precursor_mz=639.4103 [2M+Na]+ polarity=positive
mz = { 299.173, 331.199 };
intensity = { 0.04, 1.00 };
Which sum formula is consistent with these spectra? C17H28N2O3. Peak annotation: 331.199 C17H28N2NaO3+, 299.173 C16H24N2NaO2+. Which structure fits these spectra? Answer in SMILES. COCC(NC(=O)C12CC3CC(C)(CC(C)(C3)C1)C2)C(N)=O. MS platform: Bruker timsTOF Pro 2. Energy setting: 60 eV. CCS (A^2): 262.4.
